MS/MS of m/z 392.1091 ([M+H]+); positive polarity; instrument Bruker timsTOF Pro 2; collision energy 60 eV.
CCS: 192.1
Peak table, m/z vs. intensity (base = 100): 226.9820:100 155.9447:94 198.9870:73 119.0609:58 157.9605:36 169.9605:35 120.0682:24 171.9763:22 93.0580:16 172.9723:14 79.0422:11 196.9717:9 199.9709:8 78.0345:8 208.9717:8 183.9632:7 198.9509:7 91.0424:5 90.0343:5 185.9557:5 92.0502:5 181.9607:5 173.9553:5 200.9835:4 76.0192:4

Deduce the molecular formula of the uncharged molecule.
C17H22BrN5O
Annotated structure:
Cc1c(NC(=O)c2cc(Br)cnc2N(C)C)cnn1C1CCCC1
Common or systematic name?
5-bromo-N-(1-cyclopentyl-5-methyl-1H-pyrazol-4-yl)-2-(dimethylamino)pyridine-3-carboxamide
